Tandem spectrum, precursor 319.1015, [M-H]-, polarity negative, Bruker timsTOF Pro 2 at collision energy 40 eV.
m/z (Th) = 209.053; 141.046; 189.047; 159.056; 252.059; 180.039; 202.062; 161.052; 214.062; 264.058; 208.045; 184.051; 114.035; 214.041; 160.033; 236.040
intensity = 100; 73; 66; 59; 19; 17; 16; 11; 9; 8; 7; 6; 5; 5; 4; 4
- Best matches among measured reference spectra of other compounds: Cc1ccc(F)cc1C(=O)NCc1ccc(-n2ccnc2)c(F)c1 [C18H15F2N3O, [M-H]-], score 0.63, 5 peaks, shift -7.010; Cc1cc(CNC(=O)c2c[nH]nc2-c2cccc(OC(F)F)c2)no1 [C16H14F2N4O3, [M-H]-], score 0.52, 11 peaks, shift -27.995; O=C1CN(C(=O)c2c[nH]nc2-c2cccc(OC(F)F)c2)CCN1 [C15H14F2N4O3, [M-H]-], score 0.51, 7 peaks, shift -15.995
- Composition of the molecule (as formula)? C15H14F2N4O2
- Precursor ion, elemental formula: C15H13F2N4O2-
- Formula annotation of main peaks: 252.059 C11H8F2N3O2-; 202.062 C10H8N3O2-; 189.047 C10H6FN2O-; 159.056 C9H7N2O-; 141.046 C9H5N2-
- Structure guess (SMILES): CC(C#N)CNC(=O)c1c[nH]nc1-c1cccc(OC(F)F)c1
- What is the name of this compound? N-(2-cyano-2-methylethyl)-3-[3-(difluoromethoxy)phenyl]-1H-pyrazole-4-carboxamide
